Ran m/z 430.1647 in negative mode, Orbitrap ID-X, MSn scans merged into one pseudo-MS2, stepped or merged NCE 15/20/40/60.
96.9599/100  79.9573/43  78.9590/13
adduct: [M+Cl]-
candidate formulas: C13H29N7O5S (+0.5 ppm), C21H25N5O3 (-1.1 ppm), C14H30F4N3O3P (-2.0 ppm); 31 CHNOPSFCl formulas within 5 ppm
formula: C21H25N5O3
smiles: N(CCCN1CCOCC1)C(=O)Cn1c(=O)n(-c2ccccc2)c2ncccc21
name: N-[3-(MORPHOLIN-4-YL)PROPYL]-2-{2-OXO-3-PHENYL-1H,2H,3H-IMIDAZO[4,5-B]PYRIDIN-1-YL}ACETAMIDE
